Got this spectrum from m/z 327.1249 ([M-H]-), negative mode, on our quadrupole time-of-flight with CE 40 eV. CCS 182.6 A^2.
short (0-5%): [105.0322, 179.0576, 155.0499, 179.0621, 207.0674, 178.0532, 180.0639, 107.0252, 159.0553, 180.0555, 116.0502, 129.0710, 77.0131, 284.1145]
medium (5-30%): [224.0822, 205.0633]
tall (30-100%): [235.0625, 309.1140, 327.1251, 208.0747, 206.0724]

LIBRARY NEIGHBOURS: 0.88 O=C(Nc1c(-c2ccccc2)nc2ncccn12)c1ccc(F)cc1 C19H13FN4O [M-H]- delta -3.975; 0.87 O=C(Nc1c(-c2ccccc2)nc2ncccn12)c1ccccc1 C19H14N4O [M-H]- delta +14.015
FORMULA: C20H16N4O
GROUPS: amide; benzene ring; imidazole; pyrimidine
SMILES: Cc1ccc(C(=O)Nc2c(-c3ccccc3)nc3ncccn23)cc1
NAME: 4-methyl-N-{2-phenylimidazo[1,2-a]pyrimidin-3-yl}benzamide
